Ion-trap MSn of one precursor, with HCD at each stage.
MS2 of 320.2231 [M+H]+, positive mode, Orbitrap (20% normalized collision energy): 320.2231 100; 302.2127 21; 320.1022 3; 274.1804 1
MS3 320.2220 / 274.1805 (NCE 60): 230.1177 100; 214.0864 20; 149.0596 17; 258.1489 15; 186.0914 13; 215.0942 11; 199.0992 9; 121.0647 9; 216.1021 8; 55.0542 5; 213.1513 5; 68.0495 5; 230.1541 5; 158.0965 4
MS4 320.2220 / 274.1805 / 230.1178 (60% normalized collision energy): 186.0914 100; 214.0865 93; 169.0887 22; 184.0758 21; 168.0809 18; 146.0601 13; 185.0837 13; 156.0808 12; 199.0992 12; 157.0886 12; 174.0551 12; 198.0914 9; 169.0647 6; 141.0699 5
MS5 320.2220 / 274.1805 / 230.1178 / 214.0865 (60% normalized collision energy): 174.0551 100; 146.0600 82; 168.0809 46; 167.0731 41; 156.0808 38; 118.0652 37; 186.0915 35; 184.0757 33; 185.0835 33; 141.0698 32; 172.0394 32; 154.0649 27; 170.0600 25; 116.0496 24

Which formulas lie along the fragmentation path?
C19H30NO3+, minus C2H6O gives C17H24NO2+, minus C3H8 gives C14H16NO2+, minus CH4 gives C13H12NO2+
- Determine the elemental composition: C19H29NO3
- SMILES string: COc1cc2c(cc1OC)C1CC(O)C(CC(C)C)CN1CC2
